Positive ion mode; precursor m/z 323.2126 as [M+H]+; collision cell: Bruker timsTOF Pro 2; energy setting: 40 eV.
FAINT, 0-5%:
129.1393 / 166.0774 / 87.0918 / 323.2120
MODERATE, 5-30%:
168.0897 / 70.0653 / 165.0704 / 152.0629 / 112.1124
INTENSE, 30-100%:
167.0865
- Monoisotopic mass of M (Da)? 322.2045
- Which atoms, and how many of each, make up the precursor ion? C21H27N2O+
- Loss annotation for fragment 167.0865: C8H16N2O
- Elemental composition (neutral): C21H26N2O
- Any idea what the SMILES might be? CC(C)N1CCC(NC(=O)C(c2ccccc2)c2ccccc2)C1
